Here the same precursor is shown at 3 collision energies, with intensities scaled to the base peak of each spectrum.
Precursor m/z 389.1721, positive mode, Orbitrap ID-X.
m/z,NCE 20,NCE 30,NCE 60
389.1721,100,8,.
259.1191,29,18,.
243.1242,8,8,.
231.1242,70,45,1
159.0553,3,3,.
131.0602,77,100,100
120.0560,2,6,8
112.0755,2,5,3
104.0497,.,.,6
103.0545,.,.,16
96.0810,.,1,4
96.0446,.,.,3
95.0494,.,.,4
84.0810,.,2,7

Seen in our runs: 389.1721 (C21H21N6O2+) tops the low-energy scan, 131.0602 (C8H7N2+) tops the high-energy scan.
Adduct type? [M+H]+. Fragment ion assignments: 259.1191 C13H15N4O2+; 231.1242 C12H15N4O+; 131.0602 C8H7N2+. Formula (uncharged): C21H20N6O2. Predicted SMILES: O=C(Cn1ncc2ccccc21)N1CCC(c2nc(-c3ccccn3)no2)CC1.
